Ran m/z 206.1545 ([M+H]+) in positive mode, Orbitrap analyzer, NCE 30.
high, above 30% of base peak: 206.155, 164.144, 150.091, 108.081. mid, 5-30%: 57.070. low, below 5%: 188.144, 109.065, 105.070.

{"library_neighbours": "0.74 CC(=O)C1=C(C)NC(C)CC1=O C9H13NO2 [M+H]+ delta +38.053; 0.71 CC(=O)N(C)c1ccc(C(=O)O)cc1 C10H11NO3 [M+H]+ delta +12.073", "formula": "C13H19NO", "fragments": "164.144 C11H18N+; 150.091 C9H12NO+; 108.081 C7H10N+; 57.070 C4H9+", "smiles": "CCCCc1ccc(NC(C)=O)c(C)c1"}
